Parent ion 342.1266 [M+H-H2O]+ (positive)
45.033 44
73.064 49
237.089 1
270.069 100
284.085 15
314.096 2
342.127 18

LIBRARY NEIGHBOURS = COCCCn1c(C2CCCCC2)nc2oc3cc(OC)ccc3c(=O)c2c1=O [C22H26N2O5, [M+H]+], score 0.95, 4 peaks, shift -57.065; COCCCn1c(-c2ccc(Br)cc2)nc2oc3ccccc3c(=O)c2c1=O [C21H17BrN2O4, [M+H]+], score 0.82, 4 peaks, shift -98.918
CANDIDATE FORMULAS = C16H23F2N3S2 (-0.7 ppm), C18H21N3O3S (-1.3 ppm), C12H20F3N3O6 (-1.5 ppm), C19H22NO4P (+3.5 ppm), C11H27ClN5O2PS (-3.5 ppm); 40 CHNOPSFCl formulas within 5 ppm
FORMULA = C18H21N3O3S
PRECURSOR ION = C18H20N3O2S+
FRAGMENTS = 284.085 C15H14N3OS+, 270.069 C14H12N3OS+, 73.064 C4H9O+, 45.033 C2H5O+
CLASS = Sulfinylbenzimidazoles
SMILES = COCCCOc1ccnc(C[S+]([O-])c2nc3ccccc3[nH]2)c1C
NAME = Rabeprazole
INSTRUMENT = Orbitrap ID-X
COLLISION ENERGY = NCE 30%
